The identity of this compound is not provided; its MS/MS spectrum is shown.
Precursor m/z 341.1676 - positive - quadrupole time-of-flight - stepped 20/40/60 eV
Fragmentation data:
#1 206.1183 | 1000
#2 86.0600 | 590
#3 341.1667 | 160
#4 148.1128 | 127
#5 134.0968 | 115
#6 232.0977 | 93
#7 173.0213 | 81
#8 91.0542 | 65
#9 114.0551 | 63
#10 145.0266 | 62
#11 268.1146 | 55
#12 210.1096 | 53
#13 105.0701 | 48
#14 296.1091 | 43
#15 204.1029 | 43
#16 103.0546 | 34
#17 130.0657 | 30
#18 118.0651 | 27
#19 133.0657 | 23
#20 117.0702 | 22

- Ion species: [M+H]+
- Neutral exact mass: 340.1598
- Identify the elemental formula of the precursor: C17H23F2N2O3+
- For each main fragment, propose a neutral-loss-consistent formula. 232.0977 C13H14NO3+, 134.0968 C9H12N+, 86.0600 C4H8NO+
- Identify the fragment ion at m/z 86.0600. C4H8NO+
- what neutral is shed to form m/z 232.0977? C4H9F2N
- Indicative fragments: 91.0542 = benzyl/tropylium
- Candidate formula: C17H22F2N2O3
- What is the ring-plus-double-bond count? 7
- Groups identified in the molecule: amide, lactam, benzene ring, morpholine
- Which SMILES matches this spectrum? CCN1C(=O)COC(C(=O)NCCC(C)(F)F)C1c1ccccc1
